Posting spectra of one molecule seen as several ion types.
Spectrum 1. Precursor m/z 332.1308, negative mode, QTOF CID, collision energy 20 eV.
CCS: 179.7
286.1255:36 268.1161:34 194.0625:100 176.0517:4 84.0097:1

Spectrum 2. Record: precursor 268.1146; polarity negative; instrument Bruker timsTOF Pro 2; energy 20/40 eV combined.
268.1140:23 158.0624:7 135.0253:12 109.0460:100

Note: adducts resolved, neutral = 287.1326 from 332.1308 as [M+HCOO]-, 287.1324 from 268.1146 as [M-H-H2O]-.
FORMULA: C17H18FNO2
FRAGMENTS: from the [M-H-H2O]- precursor, 158.0624 C10H8NO-; 135.0253 C8H4FO-; 109.0460 C7H6F-
SMILES: O=C(Cc1ccc(F)cc1)NCC(O)Cc1ccccc1
NAME: 2-(4-fluorophenyl)-N-(2-hydroxy-3-phenylpropyl)acetamide
